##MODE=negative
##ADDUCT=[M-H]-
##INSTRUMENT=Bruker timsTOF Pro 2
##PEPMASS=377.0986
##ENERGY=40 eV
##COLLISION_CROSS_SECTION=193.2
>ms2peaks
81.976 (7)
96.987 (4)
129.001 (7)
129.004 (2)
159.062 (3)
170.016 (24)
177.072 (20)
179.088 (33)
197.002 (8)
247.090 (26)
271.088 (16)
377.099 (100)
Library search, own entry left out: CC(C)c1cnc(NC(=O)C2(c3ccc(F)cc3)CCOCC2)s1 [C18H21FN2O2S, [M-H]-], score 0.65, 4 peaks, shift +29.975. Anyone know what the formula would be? C18H19FN2O4S. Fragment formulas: 179.088 C11H12FO-; 177.072 C11H10FO-; 170.016 C6H6N2O2S-. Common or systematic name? ethyl 2-[4-(4-fluorophenyl)oxane-4-amido]-1,3-thiazole-4-carboxylate. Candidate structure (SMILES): c1(F)ccc(C2(C(=O)Nc3nc(C(=O)OCC)cs3)CCOCC2)cc1.
